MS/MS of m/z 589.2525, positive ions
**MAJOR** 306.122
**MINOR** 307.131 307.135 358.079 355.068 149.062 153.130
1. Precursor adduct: [2M+Na]+
2. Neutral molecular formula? C16H17N3O2
3. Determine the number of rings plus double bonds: 10
4. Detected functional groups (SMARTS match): amide, aniline nitrogen, benzene ring, pyridine
5. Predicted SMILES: CN1CCN(C(=O)c2ccc(=O)n(C)c2)c2ccccc21
6. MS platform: Bruker timsTOF Pro 2
7. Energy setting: stepped 20/40/60 eV
8. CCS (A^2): 258.6
